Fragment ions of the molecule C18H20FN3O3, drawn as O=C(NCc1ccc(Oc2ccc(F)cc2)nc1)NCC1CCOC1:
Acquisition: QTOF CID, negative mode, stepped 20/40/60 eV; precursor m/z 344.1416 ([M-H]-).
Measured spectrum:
111.0263 999 C6H4FO-
149.0329 22
188.0515 530 C11H7FNO-
217.0785 108 C12H10FN2O-
243.0574 48 C13H8FN2O2-
344.1427 466 C18H19FN3O3-
CCS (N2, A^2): 192.3
